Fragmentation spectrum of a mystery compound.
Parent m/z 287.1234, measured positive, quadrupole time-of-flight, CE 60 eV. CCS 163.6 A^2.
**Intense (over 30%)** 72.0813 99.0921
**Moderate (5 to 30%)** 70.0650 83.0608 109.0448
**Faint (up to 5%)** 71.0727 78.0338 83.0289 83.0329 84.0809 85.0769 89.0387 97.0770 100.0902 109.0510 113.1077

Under [M+H]+, neutral M equals 287.1234 - 1.0073 = 286.1161 Da.
The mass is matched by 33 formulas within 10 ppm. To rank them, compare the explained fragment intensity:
C13H19FN2O2S +3.5 ppm, 100%
C11H13F3N6 +2.6 ppm, 99%
C13H22N2OS2 -4.3 ppm, 99%
C13H19FN2O2S is favoured by the fragmentation data (+3.5 ppm; RDBE 5).
Subformula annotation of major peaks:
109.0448 C7H6F+, loss of C6H14N2O2S; fluorobenzyl
99.0921 C5H11N2+, loss of C8H9FO2S
83.0608 C4H7N2+, loss of C9H13FO2S
72.0813 C4H10N+, loss of C9H10FNO2S
70.0650 C4H8N+, loss of C9H12FNO2S
Which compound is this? 1-ethyl-4-(4-fluoro-3-methylbenzenesulfonyl)piperazine, C13H19FN2O2S, SMILES CCN1CCN(S(=O)(=O)c2ccc(F)c(C)c2)CC1.
